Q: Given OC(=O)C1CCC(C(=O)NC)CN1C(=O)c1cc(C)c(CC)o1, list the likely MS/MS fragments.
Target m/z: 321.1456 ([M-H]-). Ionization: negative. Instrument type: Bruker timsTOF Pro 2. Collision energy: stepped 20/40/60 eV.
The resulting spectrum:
>30%: [321.1464 277.1565]
5-30%: [109.0661 141.1036 135.0453 220.1349]
<5%: [111.0818 112.0767 221.1304 152.0723 139.0875]
CCS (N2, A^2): 179.5
